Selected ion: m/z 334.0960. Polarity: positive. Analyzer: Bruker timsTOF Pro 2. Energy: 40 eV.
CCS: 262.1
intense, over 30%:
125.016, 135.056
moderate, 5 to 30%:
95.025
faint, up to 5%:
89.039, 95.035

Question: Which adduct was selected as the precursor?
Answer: [M+H]+
Question: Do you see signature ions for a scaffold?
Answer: 125.016 = chlorobenzyl
Question: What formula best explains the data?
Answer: C16H16ClN3O3
Question: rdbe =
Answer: 10
Question: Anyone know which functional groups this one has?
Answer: carboxylic acid; amide; benzene ring; pyrazole; aryl chloride
Question: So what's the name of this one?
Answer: 2-{N-[(4-chlorophenyl)methyl]-1-(1-cyclopropyl-1H-pyrazol-4-yl)formamido}acetic acid
Question: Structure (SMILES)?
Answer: O=C(O)CN(Cc1ccc(Cl)cc1)C(=O)c1cnn(C2CC2)c1
